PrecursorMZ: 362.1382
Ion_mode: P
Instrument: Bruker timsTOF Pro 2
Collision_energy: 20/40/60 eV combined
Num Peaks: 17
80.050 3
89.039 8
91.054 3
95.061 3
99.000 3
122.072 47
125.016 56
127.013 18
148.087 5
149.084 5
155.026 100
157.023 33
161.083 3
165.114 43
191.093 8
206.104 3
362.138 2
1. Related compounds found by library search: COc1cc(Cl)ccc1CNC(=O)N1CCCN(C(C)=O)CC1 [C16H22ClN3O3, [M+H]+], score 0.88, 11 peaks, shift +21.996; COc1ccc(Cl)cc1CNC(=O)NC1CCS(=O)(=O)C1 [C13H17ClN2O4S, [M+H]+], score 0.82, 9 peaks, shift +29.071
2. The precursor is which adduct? [M+H]+
3. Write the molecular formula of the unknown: C17H20ClN5O2
4. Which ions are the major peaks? 191.093 C9H11N4O+, 165.114 C8H13N4+, 155.026 C8H8ClO+, 148.087 C8H10N3+, 125.016 C7H6Cl+, 122.072 C6H8N3+, 99.000 C5H4Cl+, 89.039 C7H5+
5. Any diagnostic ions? 125.016 = chlorobenzyl, 91.054 = benzyl/tropylium
6. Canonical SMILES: COc1cc(Cl)ccc1CNC(=O)N1CCN(c2ncccn2)CC1
